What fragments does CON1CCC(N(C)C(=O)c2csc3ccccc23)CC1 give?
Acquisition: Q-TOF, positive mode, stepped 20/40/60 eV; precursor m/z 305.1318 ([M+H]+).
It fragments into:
305.1325 15 C16H21N2O2S+
161.0062 100 C9H5OS+
133.0110 29 C8H5S+
114.0917 21 C6H12NO+
89.0385 23
86.0602 2 C4H8NO+
82.0652 16 C5H8N+
80.0495 3 C5H6N+
Ion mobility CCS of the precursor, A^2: 169.9
